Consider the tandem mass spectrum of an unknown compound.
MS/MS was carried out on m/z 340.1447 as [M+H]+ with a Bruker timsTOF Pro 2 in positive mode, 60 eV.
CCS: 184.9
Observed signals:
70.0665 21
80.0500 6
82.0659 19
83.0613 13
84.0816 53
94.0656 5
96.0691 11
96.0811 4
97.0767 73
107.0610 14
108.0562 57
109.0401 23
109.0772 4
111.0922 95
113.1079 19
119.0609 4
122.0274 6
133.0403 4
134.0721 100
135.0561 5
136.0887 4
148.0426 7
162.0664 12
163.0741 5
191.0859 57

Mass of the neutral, [M+H]+ basis: 340.1447 - 1.0073 = 339.1374 Da
Of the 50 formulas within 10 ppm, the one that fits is C14H21N5O3S (+2.7 ppm, RDBE 7).
My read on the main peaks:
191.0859 C7H15N2O2S+, loss of C7H7N3O
134.0721 C7H8N3+, loss of C7H14N2O3S
111.0922 C6H11N2+, loss of C8H11N3O3S
109.0401 C5H5N2O+, loss of C9H17N3O2S
108.0562 C5H6N3+, loss of C9H16N2O3S
97.0767 C5H9N2+, loss of C9H13N3O3S
84.0816 C5H10N+, loss of C9H12N4O3S
Which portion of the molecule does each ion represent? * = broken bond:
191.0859 *CN1CCN(S(C)(=O)=O)C(C)C1
111.0922 *CN1CCN(*)C(C)C1
97.0767 *N1CCN(*)C(C)C1
What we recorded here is (2S)-1-methanesulfonyl-2-methyl-4-{[3-(1-methyl-1H-pyrazol-4-yl)-1,2-oxazol-5-yl]methyl}piperazine, with formula C14H21N5O3S and SMILES CC1CN(Cc2cc(-c3cnn(C)c3)no2)CCN1S(C)(=O)=O.
Can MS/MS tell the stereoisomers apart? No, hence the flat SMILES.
